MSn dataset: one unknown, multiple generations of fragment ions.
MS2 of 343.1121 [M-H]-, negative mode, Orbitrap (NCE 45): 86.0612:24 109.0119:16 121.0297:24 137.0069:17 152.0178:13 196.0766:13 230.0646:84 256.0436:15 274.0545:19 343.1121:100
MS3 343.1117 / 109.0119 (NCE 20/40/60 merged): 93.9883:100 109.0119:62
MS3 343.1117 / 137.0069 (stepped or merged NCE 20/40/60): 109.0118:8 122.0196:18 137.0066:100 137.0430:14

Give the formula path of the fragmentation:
C18H19N2O3S-, minus C12H14N2O3 gives C6H5S-
C18H19N2O3S-, minus C11H14N2O2 gives C7H5OS-
1. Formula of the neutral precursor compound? C18H20N2O3S
2. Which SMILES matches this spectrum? c1(C)c(C)sc(NC(=O)c2ccccc2)c1C(=O)N1CCOCC1
